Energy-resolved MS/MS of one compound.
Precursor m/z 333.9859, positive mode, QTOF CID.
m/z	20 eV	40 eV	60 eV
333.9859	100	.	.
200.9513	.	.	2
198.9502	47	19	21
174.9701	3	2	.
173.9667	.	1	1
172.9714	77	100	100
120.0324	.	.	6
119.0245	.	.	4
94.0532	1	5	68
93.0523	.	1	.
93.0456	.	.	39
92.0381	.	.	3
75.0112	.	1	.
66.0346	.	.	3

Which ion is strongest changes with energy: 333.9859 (C10H13BrN3O3S+) at the low end, 172.9714 (C5H6BrN2+) at the high end.
adduct	[M+H]+
formula	C10H12BrN3O3S
smiles	Brc1cnccc1NC(=O)NC1CCS(=O)(=O)C1
name	1-(3-bromopyridin-4-yl)-3-(1,1-dioxo-1lambda6-thiolan-3-yl)urea
